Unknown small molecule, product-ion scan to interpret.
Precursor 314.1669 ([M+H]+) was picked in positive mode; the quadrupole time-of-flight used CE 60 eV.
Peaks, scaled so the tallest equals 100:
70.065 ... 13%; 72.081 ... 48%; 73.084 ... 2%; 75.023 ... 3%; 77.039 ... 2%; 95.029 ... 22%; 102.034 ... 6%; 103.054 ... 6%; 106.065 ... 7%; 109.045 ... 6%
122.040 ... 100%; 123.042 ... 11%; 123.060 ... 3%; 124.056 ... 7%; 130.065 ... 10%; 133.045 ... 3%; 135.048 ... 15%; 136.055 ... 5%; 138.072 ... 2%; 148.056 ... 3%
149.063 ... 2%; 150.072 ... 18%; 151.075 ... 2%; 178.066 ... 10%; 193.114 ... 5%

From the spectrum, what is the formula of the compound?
C18H20FN3O
Structure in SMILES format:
CN(CCc1ccccn1)C1CCN(c2ccccc2F)C1=O
